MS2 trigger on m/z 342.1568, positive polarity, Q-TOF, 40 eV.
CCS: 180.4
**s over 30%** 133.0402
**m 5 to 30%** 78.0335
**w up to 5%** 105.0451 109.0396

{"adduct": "[M+H]+", "formula": "C17H19N5O3", "smiles": "C1(c2nc(C3CC3)no2)CN(C(=O)c2ccc(C#N)n2C)CC(C)O1"}
